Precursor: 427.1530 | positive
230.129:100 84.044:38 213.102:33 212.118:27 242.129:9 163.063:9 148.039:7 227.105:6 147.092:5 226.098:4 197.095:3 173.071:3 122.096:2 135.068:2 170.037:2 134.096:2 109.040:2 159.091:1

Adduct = [M+H]+
Candidate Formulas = C22H23ClN4O3 (-0.3 ppm), C14H23N10O2PS (-1.5 ppm), C16H24ClN8O2P (+2.1 ppm), C11H26Cl2F2N8O3 (-3.7 ppm), C18H16F2N10O (-4.5 ppm); 110 CHNOPSFCl formulas within 5 ppm
Formula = C22H23ClN4O3
Smiles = COc1ccc(NC(=O)Cn2c(Nc3cc(C)cc(C)c3)nc(C)cc2=O)cc1Cl
Instrument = Orbitrap ID-X
Collision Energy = NCE 60
